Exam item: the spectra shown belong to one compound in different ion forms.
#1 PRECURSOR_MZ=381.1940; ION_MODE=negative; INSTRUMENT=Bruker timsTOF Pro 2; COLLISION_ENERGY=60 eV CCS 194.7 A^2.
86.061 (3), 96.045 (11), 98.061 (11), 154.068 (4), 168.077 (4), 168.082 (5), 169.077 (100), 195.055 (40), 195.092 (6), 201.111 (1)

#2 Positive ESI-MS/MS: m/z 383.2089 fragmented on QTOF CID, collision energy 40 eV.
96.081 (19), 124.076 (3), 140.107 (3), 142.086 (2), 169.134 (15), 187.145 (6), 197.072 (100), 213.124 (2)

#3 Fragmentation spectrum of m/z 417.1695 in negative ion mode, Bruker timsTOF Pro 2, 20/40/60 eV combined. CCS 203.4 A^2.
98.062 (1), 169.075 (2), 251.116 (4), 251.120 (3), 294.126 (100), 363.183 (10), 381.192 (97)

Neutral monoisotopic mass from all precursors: 382.2013 from 381.1940 as [M-H]-; 382.2016 from 383.2089 as [M+H]+; 382.2001 from 417.1695 as [M+Cl]-.
1. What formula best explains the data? C21H26N4O3
2. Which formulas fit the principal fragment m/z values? from the [M+Cl]- precursor, 381.192 C21H25N4O3-; 363.183 C21H23N4O2-; 294.126 C17H16N3O2-
3. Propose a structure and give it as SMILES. CN(C)C(=O)CC1(O)CCCN(C(=O)Nc2ccnc(-c3ccccc3)c2)C1
